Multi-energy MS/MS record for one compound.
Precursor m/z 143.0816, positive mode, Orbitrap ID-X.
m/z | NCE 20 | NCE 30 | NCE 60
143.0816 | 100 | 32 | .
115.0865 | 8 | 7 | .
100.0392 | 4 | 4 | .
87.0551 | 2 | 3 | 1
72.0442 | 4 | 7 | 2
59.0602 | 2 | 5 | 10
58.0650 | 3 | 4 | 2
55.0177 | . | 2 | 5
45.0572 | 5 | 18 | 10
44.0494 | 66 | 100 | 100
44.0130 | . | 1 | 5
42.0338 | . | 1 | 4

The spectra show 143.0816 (C6H11N2O2+) as the strongest signal at low energy, with 44.0494 (C2H6N+) taking its place at high energy.
ADDUCT: [M+H-H2O]+
FRAGMENTS: 59.0602 C2H7N2+; 45.0572 C2H7N+; 44.0494 C2H6N+
FORMULA: C6H12N2O3
NAME: Daminozide
SMILES: CN(C)NC(=O)CCC(=O)O
